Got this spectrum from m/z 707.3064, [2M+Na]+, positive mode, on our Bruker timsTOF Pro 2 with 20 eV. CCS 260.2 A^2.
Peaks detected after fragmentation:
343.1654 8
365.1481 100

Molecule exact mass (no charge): 342.1580
Give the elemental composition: C19H22N2O4
Which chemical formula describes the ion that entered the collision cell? C38H44N4NaO8+
